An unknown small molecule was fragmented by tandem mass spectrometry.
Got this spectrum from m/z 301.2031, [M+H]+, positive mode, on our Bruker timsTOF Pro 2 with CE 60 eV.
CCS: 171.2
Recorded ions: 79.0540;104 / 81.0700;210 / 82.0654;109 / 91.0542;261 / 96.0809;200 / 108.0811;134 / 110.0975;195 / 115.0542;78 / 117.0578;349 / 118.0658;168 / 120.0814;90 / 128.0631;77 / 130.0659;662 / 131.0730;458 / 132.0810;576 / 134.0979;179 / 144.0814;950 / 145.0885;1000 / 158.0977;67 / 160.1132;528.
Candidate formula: C17H24N4O. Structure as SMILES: C1CC(Nc2ccccc2C)CCN1C(C)c1nnc(C)o1. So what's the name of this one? 1-[1-(5-methyl-1,3,4-oxadiazol-2-yl)ethyl]-N-(2-methylphenyl)piperidin-4-amine.
